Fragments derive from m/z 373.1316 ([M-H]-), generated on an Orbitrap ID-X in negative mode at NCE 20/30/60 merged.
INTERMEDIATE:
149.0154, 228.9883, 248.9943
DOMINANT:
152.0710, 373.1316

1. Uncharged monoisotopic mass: 374.1397
2. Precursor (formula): C20H22ClN2O3-
3. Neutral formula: C20H23ClN2O3
4. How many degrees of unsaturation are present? 10
5. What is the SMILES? c1cc(Cl)cc2c1C(NC(=O)C(C)N1C(=O)C3CCCCC3C1=O)CC2
